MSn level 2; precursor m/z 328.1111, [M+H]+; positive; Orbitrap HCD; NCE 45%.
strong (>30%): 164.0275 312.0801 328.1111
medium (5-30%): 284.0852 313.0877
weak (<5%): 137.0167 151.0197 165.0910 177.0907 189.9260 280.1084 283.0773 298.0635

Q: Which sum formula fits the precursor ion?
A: C17H18N3O2S+
Q: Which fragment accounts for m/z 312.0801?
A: C16H14N3O2S+
Q: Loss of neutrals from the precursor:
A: CH3 (a methyl radical) to 313.0877
Q: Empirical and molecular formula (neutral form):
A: C17H17N3O2S
Q: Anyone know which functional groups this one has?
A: methoxy, aniline nitrogen, benzene ring, pyridine, thiazole
Q: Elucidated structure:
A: COc1cc2c(cc1OC)CN(c1nc3cnccc3s1)CC2
